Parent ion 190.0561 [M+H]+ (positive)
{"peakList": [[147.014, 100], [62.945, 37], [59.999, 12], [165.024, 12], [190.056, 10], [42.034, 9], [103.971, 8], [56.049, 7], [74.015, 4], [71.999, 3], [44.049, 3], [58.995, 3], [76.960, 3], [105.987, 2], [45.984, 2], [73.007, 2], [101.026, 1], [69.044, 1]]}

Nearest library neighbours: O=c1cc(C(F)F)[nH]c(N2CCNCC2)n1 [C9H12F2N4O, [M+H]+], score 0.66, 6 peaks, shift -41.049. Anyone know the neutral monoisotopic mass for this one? 189.0490. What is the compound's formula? C6H12N3PS. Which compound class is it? Organic thiophosphoric acids and derivatives. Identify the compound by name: thiotepa. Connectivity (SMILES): N1(P(=S)(N2CC2)N2CC2)CC1. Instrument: Orbitrap ID-X. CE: merged NCE 15/20/60.
